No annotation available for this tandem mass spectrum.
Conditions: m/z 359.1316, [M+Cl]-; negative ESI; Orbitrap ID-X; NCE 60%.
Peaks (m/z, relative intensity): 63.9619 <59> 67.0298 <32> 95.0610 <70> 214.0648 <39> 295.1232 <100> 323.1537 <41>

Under [M+Cl]-, neutral M equals 359.1316 - 34.9694 = 324.1622 Da.
Mass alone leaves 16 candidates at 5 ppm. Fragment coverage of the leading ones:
C13H18F2N8 -0.2 ppm, 83%
C15H24N4O2S +0.6 ppm, 100%
C12H25FN4O3S -2.9 ppm, 88%
C10H25ClN8S +3.3 ppm, 83%
With C15H24N4O2S, the peak at m/z 323.1537 becomes C15H23N4O2S-; with C12H25FN4O3S it stays unassigned.
C15H24N4O2S explains the most fragment signal, so it is taken as the formula (+0.6 ppm, 6 rings plus double bonds).
Working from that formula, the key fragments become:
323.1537 C15H23N4O2S-, loss of hydrogen chloride (ClH)
295.1232 C13H19N4O2S-, loss of C2H5Cl
95.0610 C5H7N2-, loss of C10H17ClN2O2S
67.0298 C3H3N2-, loss of C12H21ClN2O2S
63.9619 O2S-, loss of C15H24ClN4
Here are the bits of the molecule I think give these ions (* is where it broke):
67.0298 *c1ccnn1*
Record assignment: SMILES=O=S(=O)(NC1CCNC12CCC2)c1ccnn1CC1CCC1; formula=C15H24N4O2S
